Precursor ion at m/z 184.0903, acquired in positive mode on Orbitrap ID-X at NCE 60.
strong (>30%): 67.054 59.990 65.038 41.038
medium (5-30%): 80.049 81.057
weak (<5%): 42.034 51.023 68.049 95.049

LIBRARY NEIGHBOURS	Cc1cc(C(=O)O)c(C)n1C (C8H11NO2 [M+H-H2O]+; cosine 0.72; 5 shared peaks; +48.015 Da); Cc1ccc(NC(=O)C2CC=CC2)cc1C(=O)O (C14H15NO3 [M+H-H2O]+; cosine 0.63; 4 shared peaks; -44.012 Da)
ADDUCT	[M+H]+
NEUTRAL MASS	183.0830
CANDIDATE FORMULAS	C8H13N3S (0.0 ppm), C7H15ClFNO (+2.2 ppm), C6H15FNO2P (+3.2 ppm)
FORMULA	C8H13N3S
FRAGMENTS	80.049 C5H6N+; 67.054 C5H7+; 65.038 C5H5+; 59.990 CH2NS+; 41.038 C3H5+
GROUPS	tertiary amine, alkyne
SMILES	CC(C)(C#C)N1CNC(=S)NC1
